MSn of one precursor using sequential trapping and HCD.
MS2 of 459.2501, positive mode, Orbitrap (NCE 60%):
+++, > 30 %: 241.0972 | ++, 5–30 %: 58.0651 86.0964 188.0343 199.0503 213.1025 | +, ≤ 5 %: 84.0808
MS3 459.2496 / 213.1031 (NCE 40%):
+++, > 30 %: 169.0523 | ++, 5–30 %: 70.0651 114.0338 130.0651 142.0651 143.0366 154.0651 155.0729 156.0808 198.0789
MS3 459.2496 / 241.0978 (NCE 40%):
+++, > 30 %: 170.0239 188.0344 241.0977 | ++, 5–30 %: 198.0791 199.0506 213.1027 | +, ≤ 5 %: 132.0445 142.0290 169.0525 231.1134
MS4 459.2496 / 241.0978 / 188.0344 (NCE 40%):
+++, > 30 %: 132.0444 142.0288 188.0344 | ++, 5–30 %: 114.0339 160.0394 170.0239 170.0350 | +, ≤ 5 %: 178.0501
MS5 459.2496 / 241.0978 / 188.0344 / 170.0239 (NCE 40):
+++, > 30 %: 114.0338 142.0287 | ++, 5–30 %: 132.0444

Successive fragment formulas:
C26H31N6O2+, minus C13H18N4O gives C13H13N2O+
C26H31N6O2+, minus C12H18N4 gives C14H13N2O2+
Question: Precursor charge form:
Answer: [M+H]+
Question: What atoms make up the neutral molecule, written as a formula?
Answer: C26H30N6O2
Question: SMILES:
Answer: CC1CCNC(=O)c2cc3ccc(C(=O)Nc4nc5ccccc5n4CCCN(C)C)cc3n21
